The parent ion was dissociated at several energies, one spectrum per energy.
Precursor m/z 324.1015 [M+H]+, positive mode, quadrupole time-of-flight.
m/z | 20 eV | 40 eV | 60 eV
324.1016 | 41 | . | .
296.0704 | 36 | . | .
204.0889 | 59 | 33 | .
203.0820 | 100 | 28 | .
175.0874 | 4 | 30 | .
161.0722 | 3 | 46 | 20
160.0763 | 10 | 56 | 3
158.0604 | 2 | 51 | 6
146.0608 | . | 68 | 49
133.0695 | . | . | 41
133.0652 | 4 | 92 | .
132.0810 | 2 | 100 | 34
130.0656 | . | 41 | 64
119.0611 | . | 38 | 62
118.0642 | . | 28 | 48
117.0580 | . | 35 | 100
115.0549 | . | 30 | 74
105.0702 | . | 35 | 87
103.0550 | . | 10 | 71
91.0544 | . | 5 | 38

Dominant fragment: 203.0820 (C11H11N2O2+) at low energy, 117.0580 (C8H7N+) at high energy.
Annotate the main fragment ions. 296.0704 C12H14N3O4S+, 204.0889 C11H12N2O2+, 203.0820 C11H11N2O2+, 175.0874 C10H11N2O+, 161.0722 C9H9N2O+, 160.0763 C10H10NO+, 158.0604 C10H8NO+, 146.0608 C9H8NO+. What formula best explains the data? C14H17N3O4S. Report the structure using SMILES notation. O=C1CC(c2ccc(NS(=O)(=O)N3CCC3)cc2)CC(=O)N1.
